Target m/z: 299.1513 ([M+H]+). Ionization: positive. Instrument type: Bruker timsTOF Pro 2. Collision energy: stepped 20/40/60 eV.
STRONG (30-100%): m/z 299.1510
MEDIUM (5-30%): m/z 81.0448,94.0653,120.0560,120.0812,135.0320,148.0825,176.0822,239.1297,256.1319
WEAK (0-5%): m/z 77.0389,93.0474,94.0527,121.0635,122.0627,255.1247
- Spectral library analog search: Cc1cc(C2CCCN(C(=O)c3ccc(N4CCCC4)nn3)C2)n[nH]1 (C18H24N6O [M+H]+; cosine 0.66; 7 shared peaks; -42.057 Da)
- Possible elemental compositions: C16H18N4O2 (+3.5 ppm), C13H28ClO3P (-8.2 ppm), C13H19F5N2 (-9.4 ppm); 29 CHNOPSFCl formulas within 10 ppm
- What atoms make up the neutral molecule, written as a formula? C16H18N4O2
- Give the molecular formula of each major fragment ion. 255.1247 C14H15N4O+; 239.1297 C14H15N4+; 176.0822 C9H10N3O+; 135.0320 C5H3N4O+; 120.0560 C6H6N3+; 94.0653 C6H8N+; 81.0448 C4H5N2+; 77.0389 C6H5+
- Substructure-indicative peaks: 77.0389 = phenyl
- Groups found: amide, methoxy, benzene ring, pyrrolidine
- 2D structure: COc1ccccc1NC(=O)c1ccc(N2CCCC2)nn1
